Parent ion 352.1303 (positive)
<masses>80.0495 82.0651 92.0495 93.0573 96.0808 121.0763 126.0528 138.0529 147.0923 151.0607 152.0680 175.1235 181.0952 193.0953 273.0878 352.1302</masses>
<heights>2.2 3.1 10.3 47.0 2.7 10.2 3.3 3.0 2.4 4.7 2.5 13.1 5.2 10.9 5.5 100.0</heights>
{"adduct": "[M+H]+", "candidate_formulas": "C14H20F3N3O2S (+0.5 ppm), C22H16F3N (-1.3 ppm), C11H22ClN7O2S (-4.0 ppm), C15H19FN5O2P (-8.6 ppm), C9H18ClF4N7O (+9.3 ppm); 77 CHNOPSFCl formulas within 10 ppm", "formula": "C14H20F3N3O2S", "groups": "tertiary amine, sulfonamide, pyridine, piperidine, trifluoromethyl", "smiles": "CS(=O)(=O)N(CC(F)(F)F)C1CCN(Cc2ccccn2)CC1", "instrument": "Bruker timsTOF Pro 2", "collision_energy": "20/40/60 eV combined", "ccs": "174.6"}
